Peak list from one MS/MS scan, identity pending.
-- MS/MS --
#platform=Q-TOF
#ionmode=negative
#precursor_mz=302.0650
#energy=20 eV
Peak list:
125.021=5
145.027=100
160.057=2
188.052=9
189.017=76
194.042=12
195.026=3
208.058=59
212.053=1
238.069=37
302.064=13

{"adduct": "[M-H]-", "fragments": "238.069 C12H10F2NO2-; 208.058 C11H8F2NO-; 194.042 C10H6F2NO-; 188.052 C11H7FNO-; 145.027 C7H4F3-", "formula": "C13H12F3NO4", "smiles": "C1OCCN(C(=O)c2ccc(C(F)F)cc2F)C1C(=O)O", "name": "4-[4-(difluoromethyl)-2-fluorobenzoyl]morpholine-3-carboxylic acid"}
